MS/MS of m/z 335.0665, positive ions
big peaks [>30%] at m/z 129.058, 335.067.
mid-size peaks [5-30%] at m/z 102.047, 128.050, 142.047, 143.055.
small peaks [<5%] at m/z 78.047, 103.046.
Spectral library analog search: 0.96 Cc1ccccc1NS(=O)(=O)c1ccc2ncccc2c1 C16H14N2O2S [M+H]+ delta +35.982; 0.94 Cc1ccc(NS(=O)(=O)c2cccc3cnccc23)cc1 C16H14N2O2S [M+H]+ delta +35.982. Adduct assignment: [M+H]+. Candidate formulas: C11H24ClO3PS2 (-0.2 ppm), C11H10N8O3S (-1.3 ppm), C16H12F2N2O2S (+1.4 ppm), C11H15N2O8P (+7.8 ppm), C12H8F2N8S (+9.4 ppm); 109 CHNOPSFCl formulas within 10 ppm. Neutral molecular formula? C16H12F2N2O2S. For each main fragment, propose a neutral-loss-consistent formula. 142.047 C7H6F2N+, 128.050 C9H6N+. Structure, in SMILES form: CN(c1cc(F)ccc1F)S(=O)(=O)c1ccc2ncccc2c1. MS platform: Bruker timsTOF Pro 2. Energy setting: 20/40/60 eV combined. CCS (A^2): 173.4.
